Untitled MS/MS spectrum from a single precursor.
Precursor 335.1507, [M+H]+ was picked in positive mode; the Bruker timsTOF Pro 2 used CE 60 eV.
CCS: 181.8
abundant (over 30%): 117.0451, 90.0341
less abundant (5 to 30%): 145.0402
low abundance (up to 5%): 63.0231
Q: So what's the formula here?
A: C19H18N4O2
Q: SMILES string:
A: CN(C(=O)c1cccc2[nH]ncc12)C1CCN(c2ccccc2)C1=O
Q: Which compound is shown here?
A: N-methyl-N-(2-oxo-1-phenylpyrrolidin-3-yl)-1H-indazole-4-carboxamide
